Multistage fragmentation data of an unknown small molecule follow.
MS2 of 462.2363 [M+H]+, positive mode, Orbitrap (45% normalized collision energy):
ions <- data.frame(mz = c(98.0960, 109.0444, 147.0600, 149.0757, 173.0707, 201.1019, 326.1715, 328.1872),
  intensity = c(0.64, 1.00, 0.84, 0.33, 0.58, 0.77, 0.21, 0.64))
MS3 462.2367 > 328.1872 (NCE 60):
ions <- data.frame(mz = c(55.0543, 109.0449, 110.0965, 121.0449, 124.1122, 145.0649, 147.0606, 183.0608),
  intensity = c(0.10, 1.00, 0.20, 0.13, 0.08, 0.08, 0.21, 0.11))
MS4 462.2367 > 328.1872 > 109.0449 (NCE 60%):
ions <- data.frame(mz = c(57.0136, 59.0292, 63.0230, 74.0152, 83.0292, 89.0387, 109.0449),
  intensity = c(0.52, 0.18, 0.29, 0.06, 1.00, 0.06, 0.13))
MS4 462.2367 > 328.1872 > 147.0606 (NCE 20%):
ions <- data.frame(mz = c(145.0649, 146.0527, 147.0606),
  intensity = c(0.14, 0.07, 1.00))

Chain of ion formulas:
C28H30F2N3O+ -(C7H6N2O)-> C21H24F2N+ -(C14H18FN)-> C7H6F+
C28H30F2N3O+ -(C7H6N2O)-> C21H24F2N+ -(C11H16FN)-> C10H8F+
Molecular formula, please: C28H29F2N3O
Tentative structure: O=c1[nH]c2ccccc2n1C1CCN(CCCC(c2ccc(F)cc2)c2ccc(F)cc2)CC1
Assigned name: pimozide
